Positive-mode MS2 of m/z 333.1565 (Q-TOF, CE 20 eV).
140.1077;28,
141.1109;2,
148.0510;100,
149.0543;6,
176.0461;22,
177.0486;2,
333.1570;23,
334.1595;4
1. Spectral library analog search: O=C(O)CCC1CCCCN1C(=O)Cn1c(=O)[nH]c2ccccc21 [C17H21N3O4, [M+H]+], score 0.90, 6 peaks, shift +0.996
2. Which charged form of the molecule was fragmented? [M+H]+
3. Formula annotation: C16H20N4O4
4. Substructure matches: carboxylic acid; amide; pyridine; piperidine
5. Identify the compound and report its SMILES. O=C(O)CCC1CCCCN1C(=O)Cn1nc2ccccn2c1=O
